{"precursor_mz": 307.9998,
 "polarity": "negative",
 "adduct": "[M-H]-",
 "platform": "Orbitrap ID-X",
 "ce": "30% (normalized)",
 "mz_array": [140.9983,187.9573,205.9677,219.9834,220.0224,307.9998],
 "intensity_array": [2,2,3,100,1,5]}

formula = C10H12ClNO6S
smiles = c1(S(=O)(=O)NCC(O)C(=O)O)ccc(Cl)cc1OC
